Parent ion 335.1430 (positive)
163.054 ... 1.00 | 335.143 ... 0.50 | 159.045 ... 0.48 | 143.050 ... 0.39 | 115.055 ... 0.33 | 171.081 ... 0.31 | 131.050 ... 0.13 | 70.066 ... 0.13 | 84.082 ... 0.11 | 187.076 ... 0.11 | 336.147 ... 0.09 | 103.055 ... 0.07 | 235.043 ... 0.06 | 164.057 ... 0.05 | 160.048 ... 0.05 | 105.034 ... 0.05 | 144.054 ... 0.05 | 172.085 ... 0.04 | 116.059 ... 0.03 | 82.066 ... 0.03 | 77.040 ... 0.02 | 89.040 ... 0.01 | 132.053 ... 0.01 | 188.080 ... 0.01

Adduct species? [M+H]+. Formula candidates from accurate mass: C7H18ClF3N10 (+0.2 ppm), C17H22N2O3S (+1.8 ppm), C10H16F6N6 (+5.0 ppm), C13H22N2O8 (-5.7 ppm), C10H22F3N4O3P (-7.3 ppm); 63 CHNOPSFCl formulas within 10 ppm. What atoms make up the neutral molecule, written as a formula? C17H22N2O3S. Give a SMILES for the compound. O(CC)c1ccc(S(=O)(=O)NCC2CCCN2)c2ccccc12. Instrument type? Bruker timsTOF Pro 2. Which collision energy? 20/40/60 eV combined. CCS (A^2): 184.2.
